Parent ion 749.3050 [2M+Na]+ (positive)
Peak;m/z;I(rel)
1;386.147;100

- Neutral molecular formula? C21H21N3O3
- Interpreted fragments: 386.147 C21H21N3NaO3+
- Instrument: Bruker timsTOF Pro 2
- Collision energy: 60 eV
- Collision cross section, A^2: 275.6
